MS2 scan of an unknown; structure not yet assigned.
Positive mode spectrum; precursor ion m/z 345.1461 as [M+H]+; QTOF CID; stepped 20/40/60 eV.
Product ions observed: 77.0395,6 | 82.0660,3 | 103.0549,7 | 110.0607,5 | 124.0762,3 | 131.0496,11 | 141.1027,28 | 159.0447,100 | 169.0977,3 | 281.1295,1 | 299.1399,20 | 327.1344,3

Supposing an [M+H]+ ion, M works out to 345.1461 - 1.0073 = 344.1388 Da.
10 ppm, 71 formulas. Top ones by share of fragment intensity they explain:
C17H21N4O2P -4.0 ppm, 86%
C9H22FN6O5P +4.3 ppm, 92%
C18H20N2O5 +4.7 ppm, 95%
C16H22F2N2O2S +5.3 ppm, 94%
Tie-break: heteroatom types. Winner C18H20N2O5 (+4.7 ppm, RDBE 10); runner-up C16H22F2N2O2S needs more element kinds.
Formulas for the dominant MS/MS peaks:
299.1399 C17H19N2O3+, loss of formic acid (or H2O + CO) (CH2O2)
159.0447 C10H7O2+, loss of C8H14N2O3
141.1027 C7H13N2O+, loss of C11H8O4
131.0496 C9H7O+, loss of C9H14N2O4
103.0549 C8H7+, loss of C10H14N2O5
So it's CNC(=O)C1CCC(C(=O)O)N(C(=O)c2coc3c(C)cccc23)C1, which fits C18H20N2O5.
